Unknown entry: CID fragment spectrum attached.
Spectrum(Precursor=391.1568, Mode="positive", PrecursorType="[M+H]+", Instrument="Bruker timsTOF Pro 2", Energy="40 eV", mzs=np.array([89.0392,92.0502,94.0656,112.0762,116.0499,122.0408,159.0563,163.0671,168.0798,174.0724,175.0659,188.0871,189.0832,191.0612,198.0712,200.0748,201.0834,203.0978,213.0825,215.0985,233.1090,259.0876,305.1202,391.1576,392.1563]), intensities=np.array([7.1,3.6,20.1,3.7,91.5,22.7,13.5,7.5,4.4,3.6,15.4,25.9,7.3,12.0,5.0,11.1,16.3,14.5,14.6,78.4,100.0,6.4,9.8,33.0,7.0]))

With [M+H]+ as the ion type, we get M = 391.1568 - 1.0073 = 390.1495.
Taking C22H19FN4O2 from the 127 candidates at 10 ppm (+0.8 ppm error, RDBE 15).
Consistent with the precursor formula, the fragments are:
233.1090 C13H14FN2O+, loss of C9H6N2O
215.0985 C13H12FN2+, loss of C9H8N2O2
201.0834 C12H10FN2+, loss of C10H10N2O2
175.0659 C10H8FN2+, loss of C12H12N2O2
116.0499 C8H6N+, loss of C14H14FN3O2
Identified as N#Cc1cccc(CNC(=O)C2CCOC2c2cnn(-c3ccccc3F)c2)c1 (molecular formula C22H19FN4O2).
